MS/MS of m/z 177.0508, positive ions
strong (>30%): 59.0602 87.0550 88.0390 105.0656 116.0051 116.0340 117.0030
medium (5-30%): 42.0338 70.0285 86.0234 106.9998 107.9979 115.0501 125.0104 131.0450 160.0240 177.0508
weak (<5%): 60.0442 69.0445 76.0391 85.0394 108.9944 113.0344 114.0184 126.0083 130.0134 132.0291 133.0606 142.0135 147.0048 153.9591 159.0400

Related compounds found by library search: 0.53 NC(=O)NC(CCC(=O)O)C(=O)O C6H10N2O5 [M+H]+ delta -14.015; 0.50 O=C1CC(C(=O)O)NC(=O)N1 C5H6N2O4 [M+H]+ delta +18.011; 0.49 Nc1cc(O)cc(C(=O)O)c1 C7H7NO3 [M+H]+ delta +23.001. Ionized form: [M+H]+. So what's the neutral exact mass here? 176.0433. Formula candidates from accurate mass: C5H8N2O5 (+1.1 ppm), C11H6F2 (-1.3 ppm), C8H13ClS (+5.0 ppm); 4 CHNOPSFCl formulas within 5 ppm. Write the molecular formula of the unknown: C5H8N2O5. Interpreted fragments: 116.0340 C4H6NO3+, 88.0390 C3H6NO2+, 59.0602 C2H7N2+. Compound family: Organic acids and derivatives > Carboxylic acids and derivatives > Amino acids, peptides, and analogues. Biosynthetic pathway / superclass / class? Amino acids and Peptides / Small peptides. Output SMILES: NC(CNC(=O)C(=O)O)C(=O)O. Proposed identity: Dencichin. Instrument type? Orbitrap ID-X. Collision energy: 20% (normalized).
